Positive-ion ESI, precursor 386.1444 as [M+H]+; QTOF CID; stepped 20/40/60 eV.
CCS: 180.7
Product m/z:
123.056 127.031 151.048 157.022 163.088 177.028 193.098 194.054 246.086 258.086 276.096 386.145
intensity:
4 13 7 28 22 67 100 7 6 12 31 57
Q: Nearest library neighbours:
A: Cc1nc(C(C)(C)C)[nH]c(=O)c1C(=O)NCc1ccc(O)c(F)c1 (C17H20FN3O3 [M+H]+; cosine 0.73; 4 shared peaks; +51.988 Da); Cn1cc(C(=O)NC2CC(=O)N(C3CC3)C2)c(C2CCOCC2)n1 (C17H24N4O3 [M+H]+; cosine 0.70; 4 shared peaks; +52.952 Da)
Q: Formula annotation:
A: C16H18F3N5O3
Q: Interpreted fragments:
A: 276.096 C11H13F3N3O2+; 258.086 C11H11F3N3O+; 246.086 C10H11F3N3O+; 194.054 C6H7F3N3O+; 177.028 C6H4F3N2O+; 151.048 C5H6F3N2+
Q: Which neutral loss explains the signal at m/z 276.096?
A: C5H6N2O
Q: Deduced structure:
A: O=C(NC1(c2nc(C3CC3)no2)CCOCC1)c1ccnn1CC(F)(F)F
Q: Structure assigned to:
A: N-[4-(3-cyclopropyl-1,2,4-oxadiazol-5-yl)oxan-4-yl]-1-(2,2,2-trifluoroethyl)-1H-pyrazole-5-carboxamide
